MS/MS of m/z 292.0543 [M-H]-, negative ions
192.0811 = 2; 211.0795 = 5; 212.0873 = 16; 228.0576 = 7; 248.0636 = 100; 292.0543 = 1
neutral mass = 293.0619
formula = C15H13ClFNO2
precursor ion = C15H12ClFNO2-
fragments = 248.0636 C14H12ClFN-; 228.0576 C14H11ClN-; 212.0873 C14H11FN-
class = Benzene and substituted derivatives / Toluenes
name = Lumiracoxib
smiles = Cc1ccc(Nc2c(F)cccc2Cl)c(CC(=O)O)c1
instrument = Orbitrap ID-X, MSn scans merged into one pseudo-MS2
collision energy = stepped or merged NCE 15/20/40/60
